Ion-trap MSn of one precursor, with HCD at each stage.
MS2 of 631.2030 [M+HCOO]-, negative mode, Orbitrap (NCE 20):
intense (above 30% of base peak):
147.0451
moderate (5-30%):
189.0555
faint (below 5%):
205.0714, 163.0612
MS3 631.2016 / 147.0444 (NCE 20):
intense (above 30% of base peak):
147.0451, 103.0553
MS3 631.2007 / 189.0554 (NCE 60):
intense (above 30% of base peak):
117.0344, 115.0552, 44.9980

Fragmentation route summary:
C31H35O14-, minus C22H28O12 gives C9H7O2-
C31H35O14-, minus C20H26O11 gives C11H9O3-
{"formula": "C30H34O12", "smiles": "C(OC1OC(C)C(O)C(OC(=O)C=Cc2ccccc2)C1O)C1OC(OC(=O)C=Cc2ccccc2)C(O)C(O)C1O"}
